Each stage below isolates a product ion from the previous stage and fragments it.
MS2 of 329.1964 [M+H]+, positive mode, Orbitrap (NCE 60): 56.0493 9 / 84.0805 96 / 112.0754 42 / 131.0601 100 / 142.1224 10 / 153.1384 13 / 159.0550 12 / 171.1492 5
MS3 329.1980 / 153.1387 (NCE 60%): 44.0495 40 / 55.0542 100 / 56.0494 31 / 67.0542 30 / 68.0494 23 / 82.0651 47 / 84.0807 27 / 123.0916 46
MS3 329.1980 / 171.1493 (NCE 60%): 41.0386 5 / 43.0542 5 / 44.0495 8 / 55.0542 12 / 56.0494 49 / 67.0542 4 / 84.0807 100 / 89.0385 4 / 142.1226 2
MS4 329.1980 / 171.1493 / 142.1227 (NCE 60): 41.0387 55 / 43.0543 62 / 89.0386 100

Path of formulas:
C18H25N4O2+, minus C9H8N2O2 gives C9H17N2+
C18H25N4O2+, minus C9H6N2O gives C9H19N2O+, minus CH3N gives C8H16NO+
1. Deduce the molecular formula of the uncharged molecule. C18H24N4O2
2. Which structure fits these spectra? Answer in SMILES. CCCNC(=O)C1CCCN(C(=O)Cc2ccc3cn[nH]c3c2)C1
